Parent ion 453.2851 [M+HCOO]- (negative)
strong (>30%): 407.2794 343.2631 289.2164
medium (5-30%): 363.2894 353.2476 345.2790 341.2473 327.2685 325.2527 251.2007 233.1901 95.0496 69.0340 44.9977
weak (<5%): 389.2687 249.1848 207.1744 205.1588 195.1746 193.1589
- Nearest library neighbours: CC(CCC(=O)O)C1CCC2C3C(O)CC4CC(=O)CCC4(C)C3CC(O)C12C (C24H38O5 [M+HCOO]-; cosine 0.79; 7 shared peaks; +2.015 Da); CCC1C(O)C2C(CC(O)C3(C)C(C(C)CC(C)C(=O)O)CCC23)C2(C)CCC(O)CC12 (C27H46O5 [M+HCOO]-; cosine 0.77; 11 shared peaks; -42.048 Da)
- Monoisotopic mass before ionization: 408.2876
- Formulas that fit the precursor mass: C19H41ClN4O3 (+0.4 ppm), C18H41N4O4P (+0.9 ppm), C24H40O5 (-1.7 ppm), C20H36N6O3 (+4.9 ppm); 16 CHNOPSFCl formulas within 5 ppm
- Provide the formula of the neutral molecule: C24H40O5
- Fragmentation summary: 407.2794 C24H39O5-, 343.2631 C23H35O2-, 289.2164 C19H29O2-
- Assign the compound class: Bile acids, alcohols and derivatives
- Structure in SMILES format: CC(CCC(=O)O)C1CCC2C3C(O)CC4CC(O)CCC4(C)C3CC(O)C12C
- Identify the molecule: cholic acid
- Where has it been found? Homo sapiens, Caenorhabditis elegans
- Instrument: Orbitrap ID-X
- Which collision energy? NCE 60%
